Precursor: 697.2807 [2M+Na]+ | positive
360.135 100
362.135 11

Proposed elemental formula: C16H23N3O3S. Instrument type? Bruker timsTOF Pro 2. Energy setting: 40 eV. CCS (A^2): 257.2.
